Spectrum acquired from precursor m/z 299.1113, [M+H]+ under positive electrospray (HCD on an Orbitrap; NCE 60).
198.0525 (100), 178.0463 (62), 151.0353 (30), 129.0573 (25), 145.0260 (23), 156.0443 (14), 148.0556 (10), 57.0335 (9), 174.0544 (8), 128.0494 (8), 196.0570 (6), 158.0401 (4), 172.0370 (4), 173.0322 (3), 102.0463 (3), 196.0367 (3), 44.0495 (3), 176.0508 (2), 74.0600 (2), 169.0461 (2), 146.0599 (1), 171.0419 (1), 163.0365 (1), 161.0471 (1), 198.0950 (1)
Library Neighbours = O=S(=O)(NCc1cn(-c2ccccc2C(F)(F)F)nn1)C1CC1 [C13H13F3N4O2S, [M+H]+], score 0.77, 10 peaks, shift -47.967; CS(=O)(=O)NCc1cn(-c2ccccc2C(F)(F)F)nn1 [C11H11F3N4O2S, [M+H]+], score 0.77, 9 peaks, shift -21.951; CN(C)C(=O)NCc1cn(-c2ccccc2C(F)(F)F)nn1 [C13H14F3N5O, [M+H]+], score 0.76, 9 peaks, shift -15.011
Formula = C13H13F3N4O
Precursor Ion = C13H14F3N4O+
Smiles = CCC(=O)NCc1cn(-c2cccc(C(F)(F)F)c2)nn1
